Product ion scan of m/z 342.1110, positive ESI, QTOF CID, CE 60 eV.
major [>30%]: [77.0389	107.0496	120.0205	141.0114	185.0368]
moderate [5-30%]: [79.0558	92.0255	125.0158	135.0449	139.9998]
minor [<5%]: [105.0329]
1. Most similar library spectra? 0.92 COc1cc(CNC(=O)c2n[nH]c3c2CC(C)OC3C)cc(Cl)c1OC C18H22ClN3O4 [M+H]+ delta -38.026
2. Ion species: [M+H]+
3. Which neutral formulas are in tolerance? C16H20ClNO5 (+2.1 ppm), C14H16F5NO3 (-3.8 ppm), C15H15N7OS (-6.3 ppm), C12H16FN7O2S (-9.7 ppm); 76 CHNOPSFCl formulas within 10 ppm
4. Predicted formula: C16H20ClNO5
5. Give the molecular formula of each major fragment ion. 185.0368 C9H10ClO2+, 141.0114 C7H6ClO+, 77.0389 C6H5+
6. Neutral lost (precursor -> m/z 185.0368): C7H11NO3
7. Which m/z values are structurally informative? 125.0158 = chlorobenzyl, 107.0496 = hydroxybenzyl, 77.0389 = phenyl
8. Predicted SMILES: COc1cc(CNC(=O)C2CCC(C(=O)O)C2)cc(Cl)c1OC
